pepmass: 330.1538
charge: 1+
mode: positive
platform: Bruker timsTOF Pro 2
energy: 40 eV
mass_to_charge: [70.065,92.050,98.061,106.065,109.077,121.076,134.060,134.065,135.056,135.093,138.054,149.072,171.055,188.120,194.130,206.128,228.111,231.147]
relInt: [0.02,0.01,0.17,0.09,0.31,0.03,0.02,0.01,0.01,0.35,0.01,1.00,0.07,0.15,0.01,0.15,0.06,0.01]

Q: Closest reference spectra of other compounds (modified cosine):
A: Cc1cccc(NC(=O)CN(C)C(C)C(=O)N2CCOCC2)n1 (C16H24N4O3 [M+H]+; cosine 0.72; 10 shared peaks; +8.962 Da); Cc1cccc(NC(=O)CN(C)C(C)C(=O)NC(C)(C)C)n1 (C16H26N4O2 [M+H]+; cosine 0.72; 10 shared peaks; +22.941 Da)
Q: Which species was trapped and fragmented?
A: [M+Na]+
Q: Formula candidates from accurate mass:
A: C14H21N5O3 (+0.5 ppm), C14H29NO2S2 (+2.0 ppm), C12H18FN9 (-7.6 ppm), C12H20F3N5O (+8.4 ppm); 14 CHNOPSFCl formulas within 10 ppm
Q: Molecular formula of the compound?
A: C14H21N5O3
Q: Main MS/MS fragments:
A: 206.128 C11H16N3O+; 188.120 C11H14N3+; 149.072 C8H9N2O+; 109.077 C6H9N2+; 98.061 C5H8NO+
Q: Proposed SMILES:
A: CNC(=O)NC(=O)C(C)N(C)CC(=O)Nc1cccc(C)n1
